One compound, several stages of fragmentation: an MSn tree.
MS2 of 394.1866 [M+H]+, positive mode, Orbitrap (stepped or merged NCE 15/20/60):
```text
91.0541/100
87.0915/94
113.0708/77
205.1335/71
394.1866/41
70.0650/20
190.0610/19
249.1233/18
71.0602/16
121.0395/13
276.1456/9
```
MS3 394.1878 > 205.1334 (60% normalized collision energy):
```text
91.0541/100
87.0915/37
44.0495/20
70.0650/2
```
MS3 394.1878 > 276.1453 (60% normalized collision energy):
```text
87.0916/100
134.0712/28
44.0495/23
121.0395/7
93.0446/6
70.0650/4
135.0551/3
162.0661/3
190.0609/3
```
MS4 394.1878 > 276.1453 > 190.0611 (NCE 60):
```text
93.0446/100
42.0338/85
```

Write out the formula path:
C21H24N5O3+ -(C9H7N3O2)-> C12H17N2O+
C21H24N5O3+ -(C8H6O)-> C13H18N5O2+ -(C4H10N2)-> C9H8N3O2+
Q: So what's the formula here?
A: C21H23N5O3
Q: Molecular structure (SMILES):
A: C1CN(C(=O)Cc2ccccc2)CCN1C(=O)Nc1cn(C)nc1-c1ccco1
